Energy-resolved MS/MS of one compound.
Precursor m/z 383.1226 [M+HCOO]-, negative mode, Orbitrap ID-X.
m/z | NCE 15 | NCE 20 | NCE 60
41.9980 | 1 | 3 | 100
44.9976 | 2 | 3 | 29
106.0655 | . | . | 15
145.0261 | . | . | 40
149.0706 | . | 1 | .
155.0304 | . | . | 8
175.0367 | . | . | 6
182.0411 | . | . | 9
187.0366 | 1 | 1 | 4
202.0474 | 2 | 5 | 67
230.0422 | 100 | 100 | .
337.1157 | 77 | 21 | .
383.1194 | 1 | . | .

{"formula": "C17H17F3N2O2", "smiles": "Cc1ccc(NC(=O)NCC(O)c2ccc(C(F)(F)F)cc2)cc1"}
